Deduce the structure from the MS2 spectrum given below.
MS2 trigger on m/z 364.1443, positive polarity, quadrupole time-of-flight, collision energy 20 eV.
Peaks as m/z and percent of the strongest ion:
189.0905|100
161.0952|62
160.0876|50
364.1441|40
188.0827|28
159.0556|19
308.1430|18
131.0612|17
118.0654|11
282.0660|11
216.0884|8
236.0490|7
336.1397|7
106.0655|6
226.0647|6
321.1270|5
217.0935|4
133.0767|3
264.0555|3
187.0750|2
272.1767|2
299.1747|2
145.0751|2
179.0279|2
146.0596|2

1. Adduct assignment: [M+H]+
2. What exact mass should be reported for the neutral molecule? 363.1365
3. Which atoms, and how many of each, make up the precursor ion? C16H22N5O3S+
4. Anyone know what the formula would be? C16H21N5O3S
5. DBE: 9
6. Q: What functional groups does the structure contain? amide, sulfone, benzene ring
7. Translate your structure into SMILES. C1CCCC(S(=O)(=O)Cc2cccc(NC(=O)Cn3cnnn3)c2)C1
8. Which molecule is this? N-{3-[(cyclohexanesulfonyl)methyl]phenyl}-2-(1H-1,2,3,4-tetrazol-1-yl)acetamide
